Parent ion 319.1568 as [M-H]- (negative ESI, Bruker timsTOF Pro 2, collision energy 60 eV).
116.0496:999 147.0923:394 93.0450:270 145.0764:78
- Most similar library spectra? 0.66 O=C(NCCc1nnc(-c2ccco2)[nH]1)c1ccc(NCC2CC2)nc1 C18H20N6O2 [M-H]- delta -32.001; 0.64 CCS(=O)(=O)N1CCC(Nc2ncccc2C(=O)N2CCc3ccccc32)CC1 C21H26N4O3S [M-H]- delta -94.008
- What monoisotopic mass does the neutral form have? 320.1637
- Give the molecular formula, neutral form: C19H20N4O
- Which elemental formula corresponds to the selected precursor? C19H19N4O-
- Peak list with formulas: 147.0923 C9H11N2-, 145.0764 C9H9N2-, 116.0496 C8H6N-, 93.0450 C5H5N2-
- In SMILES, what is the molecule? O=C(NCc1cc2ccccc2[nH]1)c1ccc(NCC2CC2)nc1
